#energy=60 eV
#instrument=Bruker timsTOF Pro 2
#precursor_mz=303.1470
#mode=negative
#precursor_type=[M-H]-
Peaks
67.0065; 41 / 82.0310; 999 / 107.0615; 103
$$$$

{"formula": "C15H20N4O3", "groups": "amide; pyrazole", "smiles": "Cc1cc(CN(C)C(=O)c2n[nH]c3c2CC(C)OC3C)no1"}
